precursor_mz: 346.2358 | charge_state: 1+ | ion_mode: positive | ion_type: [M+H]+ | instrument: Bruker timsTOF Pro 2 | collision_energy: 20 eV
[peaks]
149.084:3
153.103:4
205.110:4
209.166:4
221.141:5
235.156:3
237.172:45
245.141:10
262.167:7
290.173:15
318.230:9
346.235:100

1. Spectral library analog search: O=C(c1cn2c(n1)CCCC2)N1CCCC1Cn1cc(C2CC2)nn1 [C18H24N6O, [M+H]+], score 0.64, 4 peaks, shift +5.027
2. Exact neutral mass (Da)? 345.2277
3. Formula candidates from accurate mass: C16H31F4NO2 (-1.6 ppm), C17H27N7O (+2.4 ppm), C22H29F2N (+5.0 ppm); 16 CHNOPSFCl formulas within 10 ppm
4. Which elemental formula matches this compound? C17H27N7O
5. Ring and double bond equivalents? 8
6. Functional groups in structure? methoxy; tertiary amine; pyrrolidine
7. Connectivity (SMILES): CC(C)(C)n1cc(CN2CC(OC)CC2c2nc(C3CC3)n[nH]2)nn1
